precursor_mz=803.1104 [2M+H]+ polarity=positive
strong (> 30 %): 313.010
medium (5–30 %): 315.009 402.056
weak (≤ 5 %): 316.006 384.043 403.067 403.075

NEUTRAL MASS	401.0504
FORMULA	C18H15N3O4S2
PRECURSOR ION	C36H31N6O8S4+
FRAGMENTS	313.010 C15H9N2O2S2+
RDBE	13
NAME	3-({4-[2-(thiophen-3-yl)-1,3-thiazole-5-amido]phenyl}formamido)propanoic acid
SMILES	c1cc(C(=O)NCCC(=O)O)ccc1NC(=O)c1cnc(-c2ccsc2)s1
INSTRUMENT	Bruker timsTOF Pro 2
COLLISION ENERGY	40 eV
CCS	282.1
